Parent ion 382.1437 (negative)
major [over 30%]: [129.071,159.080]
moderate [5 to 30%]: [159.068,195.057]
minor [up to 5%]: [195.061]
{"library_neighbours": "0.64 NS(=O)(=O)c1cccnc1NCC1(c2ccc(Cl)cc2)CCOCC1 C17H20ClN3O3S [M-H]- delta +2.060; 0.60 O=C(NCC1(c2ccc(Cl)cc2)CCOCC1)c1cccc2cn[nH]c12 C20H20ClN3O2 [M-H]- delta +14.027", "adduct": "[M-H]-", "neutral_mass": "383.1513", "candidate_formulas": "C11H23F5N5O2P (+0.1 ppm), C20H22ClN5O (-0.8 ppm), C23H23F2NS (-2.5 ppm); 97 CHNOPSFCl formulas within 10 ppm", "formula": "C20H22ClN5O", "precursor_ion": "C20H21ClN5O-", "fragments": "159.080 C11H11O-; 159.068 C8H7N4-; 129.071 C10H9-", "rdbe": "12", "smiles": "Clc1ccc(C2(CNc3ccc4nnc(C5CC5)n4n3)CCOCC2)cc1", "instrument": "Bruker timsTOF Pro 2", "collision_energy": "60 eV", "ccs": "198.8"}
